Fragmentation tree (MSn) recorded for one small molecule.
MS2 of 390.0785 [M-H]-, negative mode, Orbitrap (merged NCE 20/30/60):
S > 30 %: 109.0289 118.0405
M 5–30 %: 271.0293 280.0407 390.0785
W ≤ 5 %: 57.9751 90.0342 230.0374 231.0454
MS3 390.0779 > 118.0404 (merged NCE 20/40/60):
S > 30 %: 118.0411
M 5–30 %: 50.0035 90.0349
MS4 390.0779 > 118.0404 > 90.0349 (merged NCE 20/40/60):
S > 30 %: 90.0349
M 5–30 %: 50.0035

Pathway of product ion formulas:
C18H12N7O2S- -(C12H8N4O2S)-> C6H4N3- -(N2)-> C6H4N-
State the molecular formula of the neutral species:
C18H13N7O2S
Write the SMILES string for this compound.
c1ccc2c(c1)OCC(c1nn3c(Cn4nnc5ccccc54)nnc3s1)O2
